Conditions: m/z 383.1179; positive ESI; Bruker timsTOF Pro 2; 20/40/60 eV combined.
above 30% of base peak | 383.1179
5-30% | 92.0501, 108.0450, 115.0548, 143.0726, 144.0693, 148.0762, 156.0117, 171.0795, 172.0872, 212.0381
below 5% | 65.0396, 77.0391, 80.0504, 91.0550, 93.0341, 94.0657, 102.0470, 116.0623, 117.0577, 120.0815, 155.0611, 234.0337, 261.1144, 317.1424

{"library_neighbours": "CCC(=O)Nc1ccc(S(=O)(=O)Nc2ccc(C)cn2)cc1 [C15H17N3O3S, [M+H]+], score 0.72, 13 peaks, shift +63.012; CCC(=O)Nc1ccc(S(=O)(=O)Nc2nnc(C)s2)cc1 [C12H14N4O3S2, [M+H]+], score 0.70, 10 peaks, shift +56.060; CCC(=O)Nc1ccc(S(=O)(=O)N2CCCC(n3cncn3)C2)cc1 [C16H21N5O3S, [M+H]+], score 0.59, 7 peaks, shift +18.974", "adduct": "[M+H]+", "formula": "C19H18N4O3S", "smiles": "CCC(=O)Nc1ccc(S(=O)(=O)Nc2ccc(-c3ccccc3)nn2)cc1"}
